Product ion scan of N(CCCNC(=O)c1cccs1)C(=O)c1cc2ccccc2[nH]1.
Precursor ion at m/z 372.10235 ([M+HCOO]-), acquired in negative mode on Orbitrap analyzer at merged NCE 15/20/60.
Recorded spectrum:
[41.99799,22%];
[82.99545,20%];
[116.04992,8%];
[199.08646,5%];
[242.09324,2%];
[326.09708,100%]
